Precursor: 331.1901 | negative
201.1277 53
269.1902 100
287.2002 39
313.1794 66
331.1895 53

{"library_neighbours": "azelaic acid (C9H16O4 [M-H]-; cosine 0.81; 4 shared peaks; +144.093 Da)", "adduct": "[M-H]-", "formula": "C20H28O4", "fragments": "313.1794 C20H25O3-, 269.1902 C19H25O-, 201.1277 C14H17O-", "class": "Diterpenoids", "np_class": "Terpenoids; Diterpenoids", "smiles": "C=C1CC23CC1CCC2C1(C)CCCC(C)(C(=O)O)C1C3C(=O)O", "name": "Gibberellin A12", "instrument": "Orbitrap ID-X", "collision_energy": "NCE 60%"}
